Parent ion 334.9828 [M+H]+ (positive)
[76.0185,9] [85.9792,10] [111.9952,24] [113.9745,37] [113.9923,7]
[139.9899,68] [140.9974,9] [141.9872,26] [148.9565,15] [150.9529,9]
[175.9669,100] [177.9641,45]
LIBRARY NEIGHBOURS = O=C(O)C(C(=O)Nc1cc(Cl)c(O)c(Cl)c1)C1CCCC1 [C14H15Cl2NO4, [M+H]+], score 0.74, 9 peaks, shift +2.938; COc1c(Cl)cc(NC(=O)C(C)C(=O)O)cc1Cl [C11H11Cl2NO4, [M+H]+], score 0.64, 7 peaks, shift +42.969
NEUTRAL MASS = 333.9757
CANDIDATE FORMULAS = C9H10Cl2F2N2O3S (-0.6 ppm), C9H13Cl2O7P (-6.2 ppm), C14H5F2N2O2PS (-6.6 ppm); 103 CHNOPSFCl formulas within 10 ppm
FORMULA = C9H10Cl2F2N2O3S
SMILES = CN(C)S(=O)(=O)Nc1cc(Cl)c(OC(F)F)c(Cl)c1
INSTRUMENT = Bruker timsTOF Pro 2
COLLISION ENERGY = 60 eV
CCS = 167.0
